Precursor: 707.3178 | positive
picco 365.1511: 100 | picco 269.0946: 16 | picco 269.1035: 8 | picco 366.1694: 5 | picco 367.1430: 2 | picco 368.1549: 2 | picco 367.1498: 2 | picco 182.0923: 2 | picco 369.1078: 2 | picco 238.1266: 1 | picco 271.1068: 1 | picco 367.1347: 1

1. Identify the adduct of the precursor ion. [2M+Na]+
2. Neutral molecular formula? C17H22N6S
3. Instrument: Bruker timsTOF Pro 2
4. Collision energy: 60 eV
5. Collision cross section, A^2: 272.2
